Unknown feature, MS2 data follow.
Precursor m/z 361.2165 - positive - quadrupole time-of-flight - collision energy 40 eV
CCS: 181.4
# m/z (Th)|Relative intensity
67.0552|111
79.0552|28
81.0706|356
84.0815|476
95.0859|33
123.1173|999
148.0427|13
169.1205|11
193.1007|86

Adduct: [M+H]+. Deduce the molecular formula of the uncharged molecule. C17H32N2O4S. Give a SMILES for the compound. CN(C)S(=O)(=O)C1CCCN(C(=O)C(C)(C)C2CCC(O)CC2)C1.
